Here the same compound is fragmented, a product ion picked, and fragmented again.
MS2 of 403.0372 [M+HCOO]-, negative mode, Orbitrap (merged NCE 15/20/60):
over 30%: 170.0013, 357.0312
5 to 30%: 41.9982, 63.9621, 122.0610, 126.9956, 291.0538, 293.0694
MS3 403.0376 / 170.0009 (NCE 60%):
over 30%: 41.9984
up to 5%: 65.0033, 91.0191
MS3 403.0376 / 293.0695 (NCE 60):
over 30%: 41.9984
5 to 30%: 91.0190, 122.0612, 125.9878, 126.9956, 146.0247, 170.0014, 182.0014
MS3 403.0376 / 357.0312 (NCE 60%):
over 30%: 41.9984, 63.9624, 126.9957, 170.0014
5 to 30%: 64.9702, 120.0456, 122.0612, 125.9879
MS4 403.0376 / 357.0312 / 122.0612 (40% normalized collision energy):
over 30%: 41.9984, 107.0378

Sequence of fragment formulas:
C15H16ClN2O7S-, minus C8H11NO5S gives C7H5ClNO2-
C15H16ClN2O7S-, minus CH2O4S gives C14H14ClN2O3-
C15H16ClN2O7S-, minus CH2O2 gives C14H14ClN2O5S-, minus C7H6ClNO4S gives C7H8NO-
- Which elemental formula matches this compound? C14H15ClN2O5S
- Suggested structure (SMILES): NC(=O)C1CCS(=O)(=O)C12CN(C(=O)c1ccc(Cl)c(O)c1)C2
